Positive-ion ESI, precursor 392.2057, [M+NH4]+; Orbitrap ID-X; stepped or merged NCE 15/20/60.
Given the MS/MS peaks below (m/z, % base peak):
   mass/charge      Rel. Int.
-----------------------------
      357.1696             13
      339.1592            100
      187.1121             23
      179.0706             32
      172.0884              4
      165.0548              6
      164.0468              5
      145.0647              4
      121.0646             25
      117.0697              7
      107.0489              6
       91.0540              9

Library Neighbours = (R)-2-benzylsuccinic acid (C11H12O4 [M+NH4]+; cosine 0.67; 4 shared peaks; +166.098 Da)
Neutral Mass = 374.1729
Candidate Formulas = C14H29ClF2N4OS (0.0 ppm), C20H21F3N4 (+0.1 ppm), C17H30F4S2 (-1.7 ppm), C21H26O6 (-2.8 ppm), C14H31O9P (+3.5 ppm); 41 CHNOPSFCl formulas within 5 ppm
Formula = C21H26O6
Class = Phenylpropanoids and polyketides > Stilbenes
Groups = alcohol, methoxy, benzene ring
Smiles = COc1cc(CCc2ccc(OCC(O)C(C)(C)O)cc2)cc2c1OCO2
